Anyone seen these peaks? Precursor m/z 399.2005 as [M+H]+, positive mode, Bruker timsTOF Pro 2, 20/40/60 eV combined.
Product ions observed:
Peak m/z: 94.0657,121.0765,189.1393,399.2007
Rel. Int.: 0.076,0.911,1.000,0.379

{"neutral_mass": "398.1930", "formula": "C19H25F3N4O2", "smiles": "O=C(NC1CCCc2cn(C3CCCC3)nc21)C1CC(=O)N(CC(F)(F)F)C1"}
